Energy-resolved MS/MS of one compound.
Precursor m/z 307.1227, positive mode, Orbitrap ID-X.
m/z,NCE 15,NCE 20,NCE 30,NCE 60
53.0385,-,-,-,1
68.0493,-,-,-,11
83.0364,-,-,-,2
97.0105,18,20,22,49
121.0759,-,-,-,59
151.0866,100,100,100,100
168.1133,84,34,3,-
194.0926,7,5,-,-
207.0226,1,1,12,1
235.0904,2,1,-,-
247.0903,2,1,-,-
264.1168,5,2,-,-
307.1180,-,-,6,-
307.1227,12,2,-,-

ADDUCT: [M+H]+
FORMULA: C14H18N4O2S
SMILES: C(NC(=O)NCc1nn(C)c2c1COCC2)c1cccs1
